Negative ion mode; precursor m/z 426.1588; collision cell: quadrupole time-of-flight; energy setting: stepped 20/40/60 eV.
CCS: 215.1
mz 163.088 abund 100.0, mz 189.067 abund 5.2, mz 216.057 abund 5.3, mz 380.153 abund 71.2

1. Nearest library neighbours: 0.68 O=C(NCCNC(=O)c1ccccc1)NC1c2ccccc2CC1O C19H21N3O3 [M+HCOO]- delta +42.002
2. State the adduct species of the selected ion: [M+HCOO]-
3. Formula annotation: C20H20FN5O2
4. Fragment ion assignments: 380.153 C20H19FN5O2-; 189.067 C10H9N2O2-; 163.088 C9H11N2O-
5. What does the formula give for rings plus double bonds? 13
6. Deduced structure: O=C(NCCNC(=O)c1ccccc1)NCc1ccc(-n2ccnc2)c(F)c1
